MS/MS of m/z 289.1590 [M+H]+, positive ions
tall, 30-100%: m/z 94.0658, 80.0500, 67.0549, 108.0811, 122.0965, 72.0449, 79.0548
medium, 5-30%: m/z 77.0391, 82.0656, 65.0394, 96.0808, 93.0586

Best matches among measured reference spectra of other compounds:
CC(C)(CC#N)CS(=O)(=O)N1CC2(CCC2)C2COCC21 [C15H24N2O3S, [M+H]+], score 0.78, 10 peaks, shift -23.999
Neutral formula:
C13H24N2O3S
Annotated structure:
O=S1(=O)CCN(CC(=O)NC(C)(C)C)C(C2CC2)C1
MS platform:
Bruker timsTOF Pro 2
Which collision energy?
60 eV
